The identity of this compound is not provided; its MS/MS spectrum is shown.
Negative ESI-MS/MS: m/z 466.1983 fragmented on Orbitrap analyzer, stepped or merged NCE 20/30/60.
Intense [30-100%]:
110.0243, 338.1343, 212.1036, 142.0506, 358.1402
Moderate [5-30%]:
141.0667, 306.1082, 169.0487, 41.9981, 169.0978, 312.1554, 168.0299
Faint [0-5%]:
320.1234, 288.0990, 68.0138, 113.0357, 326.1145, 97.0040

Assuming [M-H]-, subtracting the adduct gives 466.1983 + 1.0073 = 467.2056 Da for the neutral.
Mass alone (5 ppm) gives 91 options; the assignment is C22H30FN3O7, error -2.6 ppm, RDBE 9.
Formulas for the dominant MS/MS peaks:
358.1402 C18H20N3O5-, loss of C4H9FO2
338.1343 C15H20N3O6-, loss of C7H9FO
306.1082 C14H16N3O5-, loss of C8H13FO2
212.1036 C9H14N3O3-, loss of C13H15FO4
169.0978 C8H13N2O2-, loss of C14H16FNO5
142.0506 C6H8NO3-, loss of C16H21FN2O4
141.0667 C6H9N2O2-, loss of C16H20FNO5
110.0243 C5H4NO2-, loss of C17H25FN2O5
41.9981 CNO-, loss of C21H29FN2O6; cyanate
Spectrum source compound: COC(=O)CC(NC(=O)C(C)NC(=O)C(NC(=O)OCc1ccccc1)C(C)C)C(=O)CF, C22H30FN3O7.
Stereochemistry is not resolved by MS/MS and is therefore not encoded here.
